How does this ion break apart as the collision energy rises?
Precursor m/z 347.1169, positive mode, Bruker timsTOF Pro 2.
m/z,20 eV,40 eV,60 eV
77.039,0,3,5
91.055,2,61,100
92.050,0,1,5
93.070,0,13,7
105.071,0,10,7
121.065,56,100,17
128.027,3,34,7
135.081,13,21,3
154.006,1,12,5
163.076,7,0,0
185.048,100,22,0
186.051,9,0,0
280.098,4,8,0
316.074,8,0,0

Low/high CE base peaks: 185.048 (C8H10ClN2O+) / 91.055 (C7H7+).
Q: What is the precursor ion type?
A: [M+H]+
Q: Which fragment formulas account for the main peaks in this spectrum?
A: 185.048 C8H10ClN2O+, 154.006 C7H5ClNO+, 135.081 C9H11O+, 128.027 C6H7ClN+, 121.065 C8H9O+, 105.071 C8H9+, 93.070 C7H9+, 91.055 C7H7+
Q: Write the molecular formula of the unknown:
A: C18H19ClN2O3
Q: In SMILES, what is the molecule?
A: CNC(=O)c1ccc(Cl)c(NC(=O)CCc2ccccc2OC)c1
